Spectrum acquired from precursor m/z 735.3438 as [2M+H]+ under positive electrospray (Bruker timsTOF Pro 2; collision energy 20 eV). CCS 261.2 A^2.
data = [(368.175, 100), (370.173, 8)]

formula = C16H25N5O3S
precursor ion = C32H51N10O6S2+
fragments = 368.175 C16H26N5O3S+
